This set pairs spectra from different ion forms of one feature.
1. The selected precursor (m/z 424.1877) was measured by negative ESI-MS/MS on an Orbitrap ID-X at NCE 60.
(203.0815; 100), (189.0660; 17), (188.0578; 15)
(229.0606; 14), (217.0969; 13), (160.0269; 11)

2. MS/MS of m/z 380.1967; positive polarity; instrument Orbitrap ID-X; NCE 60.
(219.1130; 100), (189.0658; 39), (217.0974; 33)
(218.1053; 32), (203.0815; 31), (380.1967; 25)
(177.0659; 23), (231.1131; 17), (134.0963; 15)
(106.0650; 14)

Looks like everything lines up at 379.1895 from 424.1877 as [M+HCOO]-, 379.1894 from 380.1967 as [M+H]+ neutral.
{"formula": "C22H25N3O3", "fragments": "from the [M+HCOO]- precursor, 189.0660 C10H9N2O2-", "smiles": "CCc1ccc(NC(=O)Cn2c(C(C)C)nc3cc4c(cc32)OCCO4)cc1"}
